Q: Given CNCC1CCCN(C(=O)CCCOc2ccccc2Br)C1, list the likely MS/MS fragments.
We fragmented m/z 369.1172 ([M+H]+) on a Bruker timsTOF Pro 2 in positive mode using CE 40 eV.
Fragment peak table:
peak_mz: 84.0815 96.0818 98.0974 127.1237 129.1394 154.1233 166.1233 184.9600 197.1655 240.9862 338.0762 369.1192
Intensity: 15 7 100 24 41 14 8 8 52 22 7 11
Ion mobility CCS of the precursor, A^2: 168.7
